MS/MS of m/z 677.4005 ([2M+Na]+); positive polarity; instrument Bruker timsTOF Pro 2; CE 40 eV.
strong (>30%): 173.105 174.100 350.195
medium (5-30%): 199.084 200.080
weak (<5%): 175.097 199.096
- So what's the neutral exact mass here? 327.2059
- Formula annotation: C18H25N5O
- Looking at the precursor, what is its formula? C36H50N10NaO2+
- Index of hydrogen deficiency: 9
- Predicted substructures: urea; pyridine
- Annotated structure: CN(C)c1cccc(CNC(=O)NC(CCC)c2ccccn2)n1
